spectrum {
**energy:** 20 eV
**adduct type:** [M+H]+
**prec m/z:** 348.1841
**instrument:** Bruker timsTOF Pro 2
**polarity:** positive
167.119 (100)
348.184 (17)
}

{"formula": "C19H26ClN3O", "name": "1-(octahydro-1H-isoindol-5-yl)-3-[(1r,3r)-3-(2-chlorophenyl)cyclobutyl]urea", "smiles": "O=C(NC1CC(c2ccccc2Cl)C1)NC1CCC2CNCC2C1"}
